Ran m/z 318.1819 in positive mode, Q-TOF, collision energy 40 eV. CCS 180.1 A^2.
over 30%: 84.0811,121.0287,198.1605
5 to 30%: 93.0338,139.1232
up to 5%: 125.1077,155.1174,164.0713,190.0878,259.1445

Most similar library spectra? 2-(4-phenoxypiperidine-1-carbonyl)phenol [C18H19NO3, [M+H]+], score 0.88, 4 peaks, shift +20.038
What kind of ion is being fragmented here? [M+H]+
Which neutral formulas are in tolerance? C9H25ClFN7O2 (+1.2 ppm), C17H23N3O3 (+2.2 ppm), C11H25F2N3O5 (-5.1 ppm); 22 CHNOPSFCl formulas within 10 ppm
What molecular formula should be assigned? C17H23N3O3
Class-specific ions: 84.0811 = tetrahydropyridinium (piperidine type)
Annotated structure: CN1CCCC(N2CCN(C(=O)c3ccc(O)cc3)CC2)C1=O
Compound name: 3-[4-(4-hydroxybenzoyl)piperazin-1-yl]-1-methylpiperidin-2-one
